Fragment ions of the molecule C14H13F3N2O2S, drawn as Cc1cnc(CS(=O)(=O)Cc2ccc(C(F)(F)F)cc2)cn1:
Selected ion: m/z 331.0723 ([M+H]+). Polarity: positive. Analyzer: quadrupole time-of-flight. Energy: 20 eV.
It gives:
mz | 108.068 | 175.037 | 331.072 | 311.067 | 276.040 | 247.104 | 267.110 | 159.042 | 107.060 | 313.064
Abund | 100 | 100 | 89 | 44 | 17 | 13 | 8 | 5 | 5 | 3
